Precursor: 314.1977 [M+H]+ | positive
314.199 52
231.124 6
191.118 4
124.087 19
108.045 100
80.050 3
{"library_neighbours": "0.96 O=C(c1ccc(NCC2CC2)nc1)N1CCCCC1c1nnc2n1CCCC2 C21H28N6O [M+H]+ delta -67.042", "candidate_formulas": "C17H23N5O (+0.5 ppm), C13H28FNO6 (+1.1 ppm), C11H28ClN5O3 (+7.5 ppm); 18 CHNOPSFCl formulas within 10 ppm", "formula": "C17H23N5O", "name": "1-(1-methyl-1H-pyrrole-3-carbonyl)-2-{5H,6H,7H,8H-[1,2,4]triazolo[4,3-a]pyridin-3-yl}piperidine", "smiles": "c1(C(=O)N2CCCCC2c2nnc3n2CCCC3)ccn(C)c1", "instrument": "Bruker timsTOF Pro 2", "collision_energy": "20/40/60 eV combined", "ccs": "177.6"}
